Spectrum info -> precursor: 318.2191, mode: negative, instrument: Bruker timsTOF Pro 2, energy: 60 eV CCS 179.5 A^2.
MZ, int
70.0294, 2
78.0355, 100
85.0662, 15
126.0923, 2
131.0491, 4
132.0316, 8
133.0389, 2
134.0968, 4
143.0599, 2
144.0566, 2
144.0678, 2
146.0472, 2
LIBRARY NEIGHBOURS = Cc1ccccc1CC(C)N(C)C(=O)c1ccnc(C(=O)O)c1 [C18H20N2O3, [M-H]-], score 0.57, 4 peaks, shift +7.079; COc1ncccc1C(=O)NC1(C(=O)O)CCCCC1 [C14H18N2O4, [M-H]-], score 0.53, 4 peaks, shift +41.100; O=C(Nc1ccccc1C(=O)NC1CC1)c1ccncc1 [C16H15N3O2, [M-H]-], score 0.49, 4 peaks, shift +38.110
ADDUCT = [M-H]-
FORMULA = C18H29N3O2
SMILES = CCC(NC(=O)N1CCCC1(CO)CC(C)C)c1ccncc1
